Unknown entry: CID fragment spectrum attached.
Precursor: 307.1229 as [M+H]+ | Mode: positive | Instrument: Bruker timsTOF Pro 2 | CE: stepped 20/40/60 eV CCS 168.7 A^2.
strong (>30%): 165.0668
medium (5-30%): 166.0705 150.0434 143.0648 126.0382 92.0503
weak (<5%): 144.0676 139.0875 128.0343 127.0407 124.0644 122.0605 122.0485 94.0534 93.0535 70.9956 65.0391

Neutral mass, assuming [M+H]+: 307.1229 - 1.0073 = 306.1156 Da.
44 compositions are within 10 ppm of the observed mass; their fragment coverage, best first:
C14H18N4O2S +1.9 ppm, 100%
C11H19FN4O3S -1.8 ppm, 99%
C12H23N2O3PS -3.5 ppm, 99%
C11H16F2N4O4 +5.4 ppm, 99%
Formula C14H18N4O2S matches the most product ion signal (+1.9 ppm, 8 rings plus double bonds).
Interpretation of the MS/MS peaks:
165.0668 C8H9N2O2+, loss of C6H10N2S
150.0434 C7H6N2O2+, loss of C7H13N2S
143.0648 C6H11N2S+, loss of C8H8N2O2
126.0382 C6H8NS+, loss of C8H11N3O2
124.0644 C6H8N2O+, loss of C8H11N2OS
92.0503 C6H6N+, loss of C8H13N3O2S
Final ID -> CCc1nc(CNC(=O)Nc2nc(C)ccc2OC)cs1 | C14H18N4O2S
